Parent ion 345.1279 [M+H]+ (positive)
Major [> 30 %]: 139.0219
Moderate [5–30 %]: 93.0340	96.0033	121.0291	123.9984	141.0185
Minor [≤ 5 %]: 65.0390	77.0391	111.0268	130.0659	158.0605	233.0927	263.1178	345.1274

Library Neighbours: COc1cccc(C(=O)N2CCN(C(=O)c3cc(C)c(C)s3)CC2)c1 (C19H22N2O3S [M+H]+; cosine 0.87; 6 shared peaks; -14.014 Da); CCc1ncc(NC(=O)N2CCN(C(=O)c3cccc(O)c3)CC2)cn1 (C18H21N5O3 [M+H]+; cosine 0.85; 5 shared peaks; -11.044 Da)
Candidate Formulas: C16H25O4PS (-1.4 ppm), C18H20N2O3S (+3.4 ppm), C18H23ClF2S (+8.5 ppm); 79 CHNOPSFCl formulas within 10 ppm
Formula: C18H20N2O3S
Diagnostic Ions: 77.0391 = phenyl
Smiles: CCc1ccc(C(=O)N2CCN(C(=O)c3cccc(O)c3)CC2)s1
Instrument: Bruker timsTOF Pro 2
Collision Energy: stepped 20/40/60 eV
Ccs: 186.2
